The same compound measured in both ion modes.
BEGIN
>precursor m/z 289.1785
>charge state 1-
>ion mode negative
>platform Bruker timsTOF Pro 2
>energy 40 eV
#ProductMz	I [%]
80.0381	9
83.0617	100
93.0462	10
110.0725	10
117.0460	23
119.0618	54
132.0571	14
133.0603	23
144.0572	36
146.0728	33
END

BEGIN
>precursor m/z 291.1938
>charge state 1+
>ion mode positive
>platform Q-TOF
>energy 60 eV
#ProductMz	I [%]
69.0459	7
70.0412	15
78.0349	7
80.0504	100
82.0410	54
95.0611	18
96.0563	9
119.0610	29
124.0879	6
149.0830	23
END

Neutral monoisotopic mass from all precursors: 290.1858 from 289.1785 as [M-H]-; 290.1865 from 291.1938 as [M+H]+.
Which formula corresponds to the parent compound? C14H22N6O
Which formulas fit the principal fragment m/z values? from the [M-H]- precursor, 146.0728 C8H8N3-; 144.0572 C8H6N3-; 119.0618 C7H7N2-; 117.0460 C7H5N2-; 83.0617 C4H7N2-
Proposed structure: CCCn1ncnc1CN1CC(OC)CC1c1ncc[nH]1
